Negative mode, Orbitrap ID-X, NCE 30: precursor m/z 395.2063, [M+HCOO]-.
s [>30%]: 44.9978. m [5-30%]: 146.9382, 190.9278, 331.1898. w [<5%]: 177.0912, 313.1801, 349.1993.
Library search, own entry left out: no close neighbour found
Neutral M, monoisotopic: 350.2093
Molecular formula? C20H30O5
Write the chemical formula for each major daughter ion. 331.1898 C20H27O4-, 313.1801 C20H25O3-
Chemical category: Prenol lipids / Diterpenoids
Report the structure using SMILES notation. C=C1C(=O)C23C(O)CC4C(C)(C)CCC(O)C4(CO)C2CCC1C3O
Give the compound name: kamebakaurin
Most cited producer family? Lamiaceae
